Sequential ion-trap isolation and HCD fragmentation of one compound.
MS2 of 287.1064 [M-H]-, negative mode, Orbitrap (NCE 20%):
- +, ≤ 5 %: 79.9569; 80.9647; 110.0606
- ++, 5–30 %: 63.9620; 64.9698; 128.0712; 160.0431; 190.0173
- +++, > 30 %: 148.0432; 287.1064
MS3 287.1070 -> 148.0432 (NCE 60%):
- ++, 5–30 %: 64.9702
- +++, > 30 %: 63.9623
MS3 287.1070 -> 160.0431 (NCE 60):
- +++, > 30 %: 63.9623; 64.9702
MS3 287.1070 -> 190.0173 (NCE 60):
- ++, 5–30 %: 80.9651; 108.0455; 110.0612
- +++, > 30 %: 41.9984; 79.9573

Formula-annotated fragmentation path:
C12H19N2O4S- -(C7H9NO2)-> C5H10NO2S-
C12H19N2O4S- -(C6H9NO2)-> C6H10NO2S-
C12H19N2O4S- -(C6H11N)-> C6H8NO4S-
Formula	C12H20N2O4S
Smiles	C=CCN(CC=C)S(=O)(=O)N1CCC(C(=O)O)CC1
